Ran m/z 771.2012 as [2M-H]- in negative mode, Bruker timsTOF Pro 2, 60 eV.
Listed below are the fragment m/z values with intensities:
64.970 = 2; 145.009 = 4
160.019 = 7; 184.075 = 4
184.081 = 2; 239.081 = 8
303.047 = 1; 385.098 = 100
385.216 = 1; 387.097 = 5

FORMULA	C18H18N4O4S
FRAGMENTS	385.098 C18H17N4O4S-; 160.019 C4H6N3O2S-; 145.009 C4H5N2O2S-
GROUPS	amide; sulfonamide; benzene ring; imidazole
SMILES	Cn1cnc(S(=O)(=O)NCC(=O)Nc2ccc(Oc3ccccc3)cc2)c1
